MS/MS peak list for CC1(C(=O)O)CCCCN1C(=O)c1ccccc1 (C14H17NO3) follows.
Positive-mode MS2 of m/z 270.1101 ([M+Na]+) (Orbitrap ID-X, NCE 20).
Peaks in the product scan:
74.0960/113
98.0960/720 <C6H12N+>
120.0779/1000 <C6H11NNa+>
145.0255/178
154.1217/25
270.1095/206 <C14H17NNaO3+>
